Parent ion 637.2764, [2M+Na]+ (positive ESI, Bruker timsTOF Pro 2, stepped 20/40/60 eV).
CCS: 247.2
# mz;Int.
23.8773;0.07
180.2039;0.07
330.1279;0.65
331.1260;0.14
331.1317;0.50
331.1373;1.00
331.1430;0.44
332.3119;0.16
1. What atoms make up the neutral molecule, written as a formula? C17H17N5O
2. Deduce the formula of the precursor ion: C34H34N10NaO2+
